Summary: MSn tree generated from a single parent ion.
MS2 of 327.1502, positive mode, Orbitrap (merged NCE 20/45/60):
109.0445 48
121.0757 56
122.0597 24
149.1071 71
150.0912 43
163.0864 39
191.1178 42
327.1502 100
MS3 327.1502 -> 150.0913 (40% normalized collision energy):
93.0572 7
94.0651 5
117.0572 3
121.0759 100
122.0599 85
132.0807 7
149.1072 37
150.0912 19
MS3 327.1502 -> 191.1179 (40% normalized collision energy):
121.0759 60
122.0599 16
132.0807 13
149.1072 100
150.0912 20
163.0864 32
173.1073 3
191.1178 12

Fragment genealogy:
C19H20FN2O2+ -(C10H8FNO)-> C9H12NO+
C19H20FN2O2+ -(C8H5FO)-> C11H15N2O+
adduct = [M+H]+
formula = C19H19FN2O2
smiles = CC(=O)Nc1cccc2c1CCCN2C(=O)Cc1cccc(F)c1
